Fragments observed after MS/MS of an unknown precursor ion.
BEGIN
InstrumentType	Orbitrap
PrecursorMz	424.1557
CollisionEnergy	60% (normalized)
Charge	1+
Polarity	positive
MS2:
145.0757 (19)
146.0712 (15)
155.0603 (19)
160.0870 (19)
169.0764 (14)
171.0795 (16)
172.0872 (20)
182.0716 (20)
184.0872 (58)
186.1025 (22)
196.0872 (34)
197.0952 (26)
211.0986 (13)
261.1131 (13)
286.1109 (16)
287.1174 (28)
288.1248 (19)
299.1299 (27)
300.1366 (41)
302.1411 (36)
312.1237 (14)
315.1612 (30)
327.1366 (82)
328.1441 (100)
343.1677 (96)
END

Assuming [M+H]+, subtracting the adduct gives 424.1557 - 1.0073 = 423.1484 Da for the neutral.
Considering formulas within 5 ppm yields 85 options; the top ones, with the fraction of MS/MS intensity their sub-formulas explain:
C17H22FN7O3S -1.1 ppm, 98%
C20H27ClN3O3P +1.3 ppm, 98%
C20H21N7O2S +1.6 ppm, 100%
Tied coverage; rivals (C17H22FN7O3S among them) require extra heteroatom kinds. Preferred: C20H21N7O2S, +1.6 ppm, RDBE 14.
Annotated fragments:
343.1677 C20H19N6+, loss of H3NO2S
328.1441 C19H16N6+, loss of CH6NO2S
327.1366 C19H15N6+, loss of CH7NO2S
196.0872 C12H10N3+, loss of C8H12N4O2S
184.0872 C11H10N3+, loss of C9H12N4O2S
Substructures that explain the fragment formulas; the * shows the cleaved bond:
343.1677 *c1cc(Nc2nccc(N(C)c3ccc4c(C)[nH]nc4c3)n2)ccc1C
184.0872 *c1ccnc(Nc2ccc(C)c(*)c2)n1
Matched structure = VEGFR-2-IN-6, C20H21N7O2S, c1cc(N(C)c2ccc3c(C)[nH]nc3c2)nc(Nc2ccc(C)c(S(N)(=O)=O)c2)n1
Isomeric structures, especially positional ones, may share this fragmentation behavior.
